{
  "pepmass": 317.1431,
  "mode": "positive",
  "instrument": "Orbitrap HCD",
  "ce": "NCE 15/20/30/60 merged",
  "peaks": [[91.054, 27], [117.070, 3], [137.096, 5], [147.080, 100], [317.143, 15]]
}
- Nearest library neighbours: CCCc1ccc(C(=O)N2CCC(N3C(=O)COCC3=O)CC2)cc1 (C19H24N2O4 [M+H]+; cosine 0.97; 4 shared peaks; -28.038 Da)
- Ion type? [M+H]+
- Candidate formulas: C16H20N4OS (+0.1 ppm), C12H25FO6S (+0.7 ppm), C11H24O10 (-3.6 ppm), C10H23Cl2FN6 (+4.1 ppm); 20 CHNOPSFCl formulas within 5 ppm
- What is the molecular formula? C16H20N4OS
- Elemental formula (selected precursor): C16H21N4OS+
- Major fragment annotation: 147.080 C10H11O+; 91.054 C7H7+
- Key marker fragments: 91.054 = benzyl/tropylium
- Double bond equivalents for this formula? 9
- Elucidated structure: O=C(c1ccc(CCC)cc1)N1CCN(c2cnsn2)CC1
